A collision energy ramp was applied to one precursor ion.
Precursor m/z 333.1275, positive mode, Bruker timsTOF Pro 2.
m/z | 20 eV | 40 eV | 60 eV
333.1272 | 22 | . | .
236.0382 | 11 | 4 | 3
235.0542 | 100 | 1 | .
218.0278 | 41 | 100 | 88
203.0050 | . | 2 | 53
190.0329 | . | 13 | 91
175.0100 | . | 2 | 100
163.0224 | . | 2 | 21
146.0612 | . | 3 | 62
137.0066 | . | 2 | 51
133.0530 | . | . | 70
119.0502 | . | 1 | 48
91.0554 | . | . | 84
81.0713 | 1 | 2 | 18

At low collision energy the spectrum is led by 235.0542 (C11H11N2O2S+); at high energy, 175.0100 (C9H5NOS+) takes over.
1. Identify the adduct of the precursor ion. [M+H]+
2. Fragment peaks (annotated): 235.0542 C11H11N2O2S+; 218.0278 C11H8NO2S+; 203.0050 C10H5NO2S+; 190.0329 C10H8NOS+; 175.0100 C9H5NOS+; 91.0554 C7H7+; 81.0713 C6H9+
3. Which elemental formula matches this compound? C17H20N2O3S
4. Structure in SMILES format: COc1ccccc1-c1nc(C(=O)NC2(CO)CCCC2)cs1
